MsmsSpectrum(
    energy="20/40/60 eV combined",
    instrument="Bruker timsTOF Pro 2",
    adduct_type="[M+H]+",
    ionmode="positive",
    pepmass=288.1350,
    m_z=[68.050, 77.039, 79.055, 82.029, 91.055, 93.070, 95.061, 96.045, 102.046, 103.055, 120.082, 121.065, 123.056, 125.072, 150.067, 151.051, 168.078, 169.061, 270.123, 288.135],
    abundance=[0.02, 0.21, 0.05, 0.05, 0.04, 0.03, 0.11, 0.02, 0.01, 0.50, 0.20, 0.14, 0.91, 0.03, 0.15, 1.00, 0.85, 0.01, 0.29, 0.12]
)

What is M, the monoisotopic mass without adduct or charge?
287.1270
Product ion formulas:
270.123 C15H16N3O2+, 168.078 C7H10N3O2+, 151.051 C7H7N2O2+, 123.056 C6H7N2O+, 103.055 C8H7+
What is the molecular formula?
C15H17N3O3
Compound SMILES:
Cc1nc(C(=O)NC(CO)c2ccccc2)c(=O)[nH]c1C
Which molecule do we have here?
N-(2-hydroxy-1-phenylethyl)-5,6-dimethyl-3-oxo-3,4-dihydropyrazine-2-carboxamide
